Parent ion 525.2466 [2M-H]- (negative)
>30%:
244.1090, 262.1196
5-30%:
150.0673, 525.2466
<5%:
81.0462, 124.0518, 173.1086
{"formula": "C13H17N3O3", "smiles": "c1[nH]nc(C(=O)NC2CC3CC(C(=O)O)CC32)c1C", "instrument": "Bruker timsTOF Pro 2", "collision_energy": "20/40/60 eV combined", "ccs": "227.7"}
